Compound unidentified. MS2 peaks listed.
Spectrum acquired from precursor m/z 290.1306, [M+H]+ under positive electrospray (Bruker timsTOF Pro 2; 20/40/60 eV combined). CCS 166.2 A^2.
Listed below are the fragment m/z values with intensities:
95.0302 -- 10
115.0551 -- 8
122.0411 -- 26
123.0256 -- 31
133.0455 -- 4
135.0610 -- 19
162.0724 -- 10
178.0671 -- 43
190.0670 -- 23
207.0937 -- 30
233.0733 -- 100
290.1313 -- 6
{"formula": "C15H16FN3O2", "smiles": "O=C(NCCc1coc(-c2ccc(F)cc2)n1)NC1CC1"}
